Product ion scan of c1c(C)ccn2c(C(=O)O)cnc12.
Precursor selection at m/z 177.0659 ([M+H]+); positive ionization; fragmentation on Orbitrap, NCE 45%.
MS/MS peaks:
TALL (> 30 %): 110.0599,133.0760 [C8H9N2+],177.0659 [C9H9N2O2+] | MEDIUM (5–30 %): 65.0384,92.0493,132.0681 [C8H8N2+] | SHORT (≤ 5 %): 104.0494,118.0524 [C7H6N2+],131.0602 [C8H7N2+],159.0552 [C9H7N2O+]
